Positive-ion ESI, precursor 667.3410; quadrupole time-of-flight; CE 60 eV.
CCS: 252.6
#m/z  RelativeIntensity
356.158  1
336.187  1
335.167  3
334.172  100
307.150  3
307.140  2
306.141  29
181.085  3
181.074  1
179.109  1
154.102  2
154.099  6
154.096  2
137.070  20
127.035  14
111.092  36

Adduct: [2M+H]+
Neutral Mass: 333.1653
Formula: C18H21F2N3O
Precursor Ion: C36H43F4N6O2+
Fragments: 334.172 C18H22F2N3O+, 306.141 C16H18F2N3O+, 137.070 C7H9N2O+, 127.035 C7H5F2+, 111.092 C6H11N2+
Smiles: Cc1nn(C)c(C)c1C(=O)NCC1(c2c(F)cccc2F)CCC1
